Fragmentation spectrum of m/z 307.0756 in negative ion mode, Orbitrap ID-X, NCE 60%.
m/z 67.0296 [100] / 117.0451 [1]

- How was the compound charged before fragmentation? [M-H]-
- State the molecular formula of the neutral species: C17H13ClN4
- Interpreted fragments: 67.0296 C3H3N2-
- What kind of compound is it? Benzimidazoles
- SMILES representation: Clc1cccc(C(c2ccc3nc[nH]c3c2)n2ccnc2)c1
- Name: Liarozole
